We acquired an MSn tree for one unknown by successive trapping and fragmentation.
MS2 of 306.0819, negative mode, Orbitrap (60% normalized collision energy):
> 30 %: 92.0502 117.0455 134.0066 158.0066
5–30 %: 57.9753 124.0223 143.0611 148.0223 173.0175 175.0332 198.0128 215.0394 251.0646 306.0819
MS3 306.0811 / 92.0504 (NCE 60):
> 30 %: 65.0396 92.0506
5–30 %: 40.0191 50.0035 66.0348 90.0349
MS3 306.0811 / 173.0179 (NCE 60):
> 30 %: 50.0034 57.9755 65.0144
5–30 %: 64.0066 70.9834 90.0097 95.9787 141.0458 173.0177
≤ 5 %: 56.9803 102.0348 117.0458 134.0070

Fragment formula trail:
C16H12N5S-, minus C10H6N4S gives C6H6N-
1. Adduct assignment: [M-H]-
2. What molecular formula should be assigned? C16H13N5S
3. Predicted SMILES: Nc1[nH]nc(Nc2ccccc2)c1-c1nc2ccccc2s1
